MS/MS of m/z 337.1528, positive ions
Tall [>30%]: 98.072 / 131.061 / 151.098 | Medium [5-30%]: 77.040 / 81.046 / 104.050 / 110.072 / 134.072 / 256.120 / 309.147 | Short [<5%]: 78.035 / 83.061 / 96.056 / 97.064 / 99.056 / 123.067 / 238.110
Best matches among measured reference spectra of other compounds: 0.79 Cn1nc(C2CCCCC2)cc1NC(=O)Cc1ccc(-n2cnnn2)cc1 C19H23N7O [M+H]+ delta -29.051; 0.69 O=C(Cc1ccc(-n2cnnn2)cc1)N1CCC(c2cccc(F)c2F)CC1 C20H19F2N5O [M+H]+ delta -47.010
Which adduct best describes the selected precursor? [M+H]+
State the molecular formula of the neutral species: C16H16N8O
Q: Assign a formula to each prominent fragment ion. 151.098 C7H11N4+; 134.072 C7H8N3+; 110.072 C5H8N3+; 104.050 C7H6N+; 98.072 C4H8N3+; 81.046 C4H5N2+; 77.040 C6H5+
Motif-indicating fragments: 77.040 = phenyl
Connectivity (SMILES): Cc1cc(NC(=O)Cc2ccc(-n3cnnn3)cc2)n(CCC#N)n1
Instrument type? Bruker timsTOF Pro 2
Collision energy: 20/40/60 eV combined
Collision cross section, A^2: 186.2
